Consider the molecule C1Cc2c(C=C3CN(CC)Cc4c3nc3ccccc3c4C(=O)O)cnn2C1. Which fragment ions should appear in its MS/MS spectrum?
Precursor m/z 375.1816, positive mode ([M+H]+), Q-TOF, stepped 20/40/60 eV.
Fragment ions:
m=121.077 i=83 = C7H9N2+
m=164.119 i=44 = C9H14N3+
m=180.081 i=10 = C13H10N+
m=256.091 i=12
m=257.101 i=26
m=284.118 i=22 = C19H14N3+
m=286.134 i=58 = C19H16N3+
m=288.151 i=12 = C19H18N3+
m=330.125 i=87 = C20H16N3O2+
m=331.192 i=25 = C21H23N4+
m=332.141 i=14 = C20H18N3O2+
m=375.182 i=100 = C22H23N4O2+
